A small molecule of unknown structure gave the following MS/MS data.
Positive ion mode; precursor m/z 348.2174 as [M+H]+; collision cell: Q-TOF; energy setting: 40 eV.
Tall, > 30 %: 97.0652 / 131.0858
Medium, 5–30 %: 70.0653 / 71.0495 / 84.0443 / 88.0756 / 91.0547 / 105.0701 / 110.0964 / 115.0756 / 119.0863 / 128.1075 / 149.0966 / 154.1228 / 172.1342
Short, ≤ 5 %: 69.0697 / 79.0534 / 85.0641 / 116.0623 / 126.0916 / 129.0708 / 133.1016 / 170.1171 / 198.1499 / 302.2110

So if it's [M+H]+, the molecule itself is 348.2174 - 1.0073 = 347.2101 Da.
Taking C20H29NO4 from the 21 candidates at 10 ppm (+1.3 ppm error, RDBE 7).
So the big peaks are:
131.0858 C10H11+, loss of C10H19NO4
119.0863 C9H11+, loss of C11H19NO4
97.0652 C6H9O+, loss of C14H21NO3
88.0756 C4H10NO+, loss of C16H20O3
71.0495 C4H7O+, loss of C16H23NO3
Q: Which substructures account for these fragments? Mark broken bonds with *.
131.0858 *C(*)C(C)c1ccc(C)cc1
119.0863 *C(C)c1ccc(C)cc1
97.0652 *CC1(*)CCOC1C
71.0495 *CCOC(*)C
Answer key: 1-{1,7-dimethyl-2,6-dioxa-9-azaspiro[4.5]decan-9-yl}-2-hydroxy-3-(4-methylphenyl)butan-1-one (C20H29NO4); SMILES Cc1ccc(C(C)C(O)C(=O)N2CC(C)OC3(CCOC3C)C2)cc1
